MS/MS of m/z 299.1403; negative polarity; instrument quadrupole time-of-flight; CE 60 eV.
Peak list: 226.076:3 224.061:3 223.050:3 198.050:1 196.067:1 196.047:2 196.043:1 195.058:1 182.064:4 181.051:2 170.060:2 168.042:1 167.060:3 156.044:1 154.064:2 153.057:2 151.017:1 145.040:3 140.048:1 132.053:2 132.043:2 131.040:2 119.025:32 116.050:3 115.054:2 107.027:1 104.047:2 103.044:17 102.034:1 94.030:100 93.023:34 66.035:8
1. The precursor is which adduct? [M-H]-
2. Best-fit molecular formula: C17H20N2O3
3. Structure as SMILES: CC(C)(C)OCc1ccc(NC(=O)c2cc[nH]c(=O)c2)cc1
